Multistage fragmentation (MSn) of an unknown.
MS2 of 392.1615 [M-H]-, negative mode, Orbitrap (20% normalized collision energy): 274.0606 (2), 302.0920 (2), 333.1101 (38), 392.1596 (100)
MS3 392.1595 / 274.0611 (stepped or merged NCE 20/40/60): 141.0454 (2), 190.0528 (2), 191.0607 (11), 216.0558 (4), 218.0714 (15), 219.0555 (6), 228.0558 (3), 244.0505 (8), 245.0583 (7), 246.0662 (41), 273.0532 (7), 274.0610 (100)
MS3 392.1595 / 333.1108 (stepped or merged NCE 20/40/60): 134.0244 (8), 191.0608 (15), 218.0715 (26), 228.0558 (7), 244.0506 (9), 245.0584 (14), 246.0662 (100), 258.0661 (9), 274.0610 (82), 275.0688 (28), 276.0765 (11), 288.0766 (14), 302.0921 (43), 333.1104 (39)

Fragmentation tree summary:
C22H22N3O4-, minus C6H14O2 gives C16H8N3O2-
formula	C22H23N3O4
class	Benzodiazines
smiles	C#Cc1cccc(Nc2ncnc3cc(OCCOC)c(OCCOC)cc23)c1
name	Erlotinib
